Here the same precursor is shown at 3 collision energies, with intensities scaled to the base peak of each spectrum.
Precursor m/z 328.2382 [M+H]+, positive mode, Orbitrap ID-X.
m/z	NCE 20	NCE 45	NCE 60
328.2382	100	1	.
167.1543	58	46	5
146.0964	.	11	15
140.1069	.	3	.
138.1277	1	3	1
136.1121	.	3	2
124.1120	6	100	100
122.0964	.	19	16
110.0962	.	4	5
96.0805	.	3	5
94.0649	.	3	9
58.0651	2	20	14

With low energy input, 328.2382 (C20H30N3O+) is the prominent product ion; with high energy input, 124.1120 (C8H14N+) is.
FORMULA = C20H29N3O
SMILES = CN1CCCC2(CCN(CC(=O)Nc3ccc4c(c3)CCC4)C2)C1
